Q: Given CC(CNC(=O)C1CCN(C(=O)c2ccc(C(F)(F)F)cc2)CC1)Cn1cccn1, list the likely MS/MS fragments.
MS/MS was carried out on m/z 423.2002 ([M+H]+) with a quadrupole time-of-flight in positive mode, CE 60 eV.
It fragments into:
strong (>30%): 173.022 [C8H4F3O+]
medium (5-30%): 123.092 [C7H11N2+] 145.026 [C7H4F3+] 256.095 [C13H13F3NO+]
weak (<5%): 81.046 202.048 [C9H7F3NO+] 283.106 [C14H14F3N2O+]
